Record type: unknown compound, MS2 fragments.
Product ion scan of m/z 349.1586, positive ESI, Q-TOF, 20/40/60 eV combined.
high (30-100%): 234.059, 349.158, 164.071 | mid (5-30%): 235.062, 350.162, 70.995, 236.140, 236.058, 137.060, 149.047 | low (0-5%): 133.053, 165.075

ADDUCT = [M+H]+
NEUTRAL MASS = 348.1508
PRECURSOR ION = C18H25N2O3S+
FRAGMENTS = 234.059 C12H12NO2S+; 137.060 C8H9O2+
FORMULA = C18H24N2O3S
RDBE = 8
GROUPS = methoxy, tertiary amine, benzene ring, morpholine, thiazole
SMILES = COc1ccc(-c2nc(CN3CC(C)OC(C)C3)cs2)c(OC)c1
NAME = 4-{[2-(2,4-dimethoxyphenyl)-1,3-thiazol-4-yl]methyl}-2,6-dimethylmorpholine
